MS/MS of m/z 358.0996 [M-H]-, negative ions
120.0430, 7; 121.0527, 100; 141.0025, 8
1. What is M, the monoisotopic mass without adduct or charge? 359.1052
2. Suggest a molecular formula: C16H17N5O3S
3. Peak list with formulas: 141.0025 C6H5O2S-; 121.0527 C5H5N4-
4. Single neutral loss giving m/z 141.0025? C10H11N5O
5. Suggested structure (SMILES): Cc1cc(-c2noc(C3CCCN3S(=O)(=O)c3ccccc3)n2)n[nH]1
6. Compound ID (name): 5-[(2R)-1-(benzenesulfonyl)pyrrolidin-2-yl]-3-(5-methyl-1H-pyrazol-3-yl)-1,2,4-oxadiazole
7. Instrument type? Bruker timsTOF Pro 2
8. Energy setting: 20/40/60 eV combined
9. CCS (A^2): 178.1
